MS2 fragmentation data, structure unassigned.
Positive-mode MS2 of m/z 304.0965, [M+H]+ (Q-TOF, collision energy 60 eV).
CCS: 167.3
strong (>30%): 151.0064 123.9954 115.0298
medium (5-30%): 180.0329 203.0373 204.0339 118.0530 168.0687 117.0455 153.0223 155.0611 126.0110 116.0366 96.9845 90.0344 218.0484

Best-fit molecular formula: C14H14ClN5O. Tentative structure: Cc1noc(C2CCN(c3ncc(Cl)c(C)c3C#N)C2)n1.
